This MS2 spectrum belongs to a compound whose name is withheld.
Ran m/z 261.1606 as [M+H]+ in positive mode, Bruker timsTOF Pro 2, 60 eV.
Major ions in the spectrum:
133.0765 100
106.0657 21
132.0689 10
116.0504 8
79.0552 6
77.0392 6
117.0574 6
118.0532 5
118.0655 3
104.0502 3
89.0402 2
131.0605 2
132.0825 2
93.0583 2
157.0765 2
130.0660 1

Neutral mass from [M+H]+: 261.1606 - 1.0073 = 260.1533 Da.
10 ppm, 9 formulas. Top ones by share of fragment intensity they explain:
C8H20N8S +0.6 ppm, 19%
C15H20N2O2 +3.3 ppm, 99%
C8H17FN8O +9.2 ppm, 35%
The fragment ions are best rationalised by C15H20N2O2 (delta +3.3 ppm, RDBE 7).
With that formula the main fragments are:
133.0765 C8H9N2+, loss of C7H12O2
132.0689 C8H8N2+, loss of C7H13O2
117.0574 C8H7N+, loss of C7H14NO2
116.0504 C8H6N+, loss of C7H15NO2
106.0657 C7H8N+, loss of C8H13NO2
79.0552 C6H7+, loss of C9H14N2O2
77.0392 C6H5+, loss of C9H16N2O2; phenyl
Matched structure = N-(2,3-dihydro-1H-indol-5-yl)-2-(1-methoxycyclobutyl)acetamide, C15H20N2O2, COC1(CC(=O)Nc2ccc3c(c2)CCN3)CCC1
